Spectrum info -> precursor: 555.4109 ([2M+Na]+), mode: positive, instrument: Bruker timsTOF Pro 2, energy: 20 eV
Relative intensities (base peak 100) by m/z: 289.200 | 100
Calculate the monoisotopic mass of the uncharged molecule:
266.2107
Anyone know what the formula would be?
C14H26N4O
Deduce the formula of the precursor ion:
C28H52N8NaO2+
Calculate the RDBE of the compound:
4
